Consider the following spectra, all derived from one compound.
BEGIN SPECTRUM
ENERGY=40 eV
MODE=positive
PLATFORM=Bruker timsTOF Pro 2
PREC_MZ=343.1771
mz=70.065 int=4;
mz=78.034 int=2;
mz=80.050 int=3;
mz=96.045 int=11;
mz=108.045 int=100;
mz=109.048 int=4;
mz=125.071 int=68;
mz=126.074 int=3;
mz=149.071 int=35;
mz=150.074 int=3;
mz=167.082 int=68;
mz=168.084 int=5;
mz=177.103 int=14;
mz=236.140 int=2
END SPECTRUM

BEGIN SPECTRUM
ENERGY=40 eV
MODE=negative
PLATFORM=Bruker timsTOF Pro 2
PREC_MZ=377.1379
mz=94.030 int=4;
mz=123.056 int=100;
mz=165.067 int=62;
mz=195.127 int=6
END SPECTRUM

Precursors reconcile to 342.1698 from 343.1771 as [M+H]+; 342.1685 from 377.1379 as [M+Cl]-.
FORMULA: C18H22N4O3
FRAGMENTS: from the [M+Cl]- precursor, 165.067 C8H9N2O2-, 123.056 C6H7N2O-, 94.030 C5H4NO-
SMILES: CC(=O)NCc1cc(OC2CCN(C(=O)c3[nH]ccc3C)C2)ccn1
NAME: N-[(4-{[1-(3-methyl-1H-pyrrole-2-carbonyl)pyrrolidin-3-yl]oxy}pyridin-2-yl)methyl]acetamide
